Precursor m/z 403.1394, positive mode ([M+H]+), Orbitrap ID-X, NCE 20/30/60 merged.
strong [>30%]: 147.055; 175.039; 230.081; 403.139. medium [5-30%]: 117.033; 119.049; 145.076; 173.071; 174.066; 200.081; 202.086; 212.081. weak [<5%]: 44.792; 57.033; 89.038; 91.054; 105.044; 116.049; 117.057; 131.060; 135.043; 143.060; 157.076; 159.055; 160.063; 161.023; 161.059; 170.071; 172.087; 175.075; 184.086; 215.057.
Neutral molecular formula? C22H18N4O4. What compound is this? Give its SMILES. COc1cccc2cc(C(=O)N3CC(n4nc(-c5ccncc5)ccc4=O)C3)oc12.
